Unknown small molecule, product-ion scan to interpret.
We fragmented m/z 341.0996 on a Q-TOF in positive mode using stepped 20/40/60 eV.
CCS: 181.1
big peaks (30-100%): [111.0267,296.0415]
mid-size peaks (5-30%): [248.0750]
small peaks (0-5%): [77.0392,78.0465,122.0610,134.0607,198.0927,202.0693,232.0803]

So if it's [M+H]+, the molecule itself is 341.0996 - 1.0073 = 340.0923 Da.
94 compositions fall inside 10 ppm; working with C15H20N2O3S2 (+2.3 ppm; RDBE 7).
What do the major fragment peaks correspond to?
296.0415 C13H14NO3S2+, loss of dimethylamine or ethylamine (C2H7N)
111.0267 C6H7S+, loss of C9H14N2O3S
77.0392 C6H5+, loss of C9H16N2O3S2; phenyl
The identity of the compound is COc1cc(NCc2ccc(C)s2)ccc1S(=O)(=O)N(C)C, formula C15H20N2O3S2.
